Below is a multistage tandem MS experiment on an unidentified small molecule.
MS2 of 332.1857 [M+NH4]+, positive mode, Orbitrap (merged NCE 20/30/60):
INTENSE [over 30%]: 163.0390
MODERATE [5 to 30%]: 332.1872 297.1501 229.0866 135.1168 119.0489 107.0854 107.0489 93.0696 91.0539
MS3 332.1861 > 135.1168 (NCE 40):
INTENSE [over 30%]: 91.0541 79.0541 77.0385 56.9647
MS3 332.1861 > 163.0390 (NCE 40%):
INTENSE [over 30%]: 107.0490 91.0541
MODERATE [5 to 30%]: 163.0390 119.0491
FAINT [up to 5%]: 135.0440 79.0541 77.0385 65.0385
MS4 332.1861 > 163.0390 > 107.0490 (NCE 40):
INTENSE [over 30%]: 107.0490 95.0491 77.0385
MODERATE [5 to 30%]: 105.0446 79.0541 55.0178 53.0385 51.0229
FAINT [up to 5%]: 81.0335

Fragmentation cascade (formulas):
C19H26NO4+ -(C9H11NO4)-> C10H15+
C19H26NO4+ -(C10H19NO)-> C9H7O3+ -(C2O2)-> C7H7O+
So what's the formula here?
C19H22O4
To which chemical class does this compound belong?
Prenol lipids / Terpene lactones
Give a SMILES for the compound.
CC(C)=CC(O)CC(C)=CCOc1ccc2ccc(=O)oc2c1
Name:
Anisocoumarin h
Usual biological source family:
Rutaceae
